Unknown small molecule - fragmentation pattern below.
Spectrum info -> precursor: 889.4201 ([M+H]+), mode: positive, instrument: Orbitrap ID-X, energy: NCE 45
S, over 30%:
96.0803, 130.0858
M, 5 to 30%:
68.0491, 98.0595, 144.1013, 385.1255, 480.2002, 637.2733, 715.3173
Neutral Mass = 888.4134
Formula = C49H54F2N8O6
Class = Benzenoids > Fluorenes
Name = Ledipasvir
Smiles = COC(=O)NC(C(=O)N1CC2(CC2)CC1c1ncc(-c2ccc3c(c2)C(F)(F)c2cc(-c4ccc5nc(C6C7CCC(C7)N6C(=O)C(NC(=O)OC)C(C)C)[nH]c5c4)ccc2-3)[nH]1)C(C)C
